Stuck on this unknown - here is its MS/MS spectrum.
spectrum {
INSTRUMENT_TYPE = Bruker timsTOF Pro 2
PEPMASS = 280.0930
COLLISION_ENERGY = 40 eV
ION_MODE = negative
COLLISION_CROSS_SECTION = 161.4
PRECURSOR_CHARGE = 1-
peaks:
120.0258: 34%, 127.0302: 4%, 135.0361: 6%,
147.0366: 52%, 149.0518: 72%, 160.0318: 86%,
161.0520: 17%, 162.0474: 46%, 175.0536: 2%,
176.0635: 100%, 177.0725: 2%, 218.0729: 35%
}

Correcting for [M-H]-, the parent compound comes out at 280.0930 + 1.0073 = 281.1003 Da.
formula_candidates=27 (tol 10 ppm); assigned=C13H16FN3OS; error=+1.7 ppm; rdbe=7
So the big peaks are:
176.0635 C9H7FN3-, loss of C4H8OS
162.0474 C8H5FN3-, loss of C5H10OS
160.0318 C8H3FN3-, loss of C5H12OS
149.0518 C8H6FN2-, loss of C5H9NOS
147.0366 C8H4FN2-, loss of C5H11NOS
Fragmentation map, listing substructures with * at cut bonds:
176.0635 *CNc1ncnc2ccc(F)cc12
162.0474 *Nc1ncnc2ccc(F)cc12
160.0318 *Nc1ncnc2ccc(F)cc12
149.0518 *c1ncnc2ccc(F)cc12
The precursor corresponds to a C13H16FN3OS species with structure CSCC(C)(O)CNc1ncnc2ccc(F)cc12.
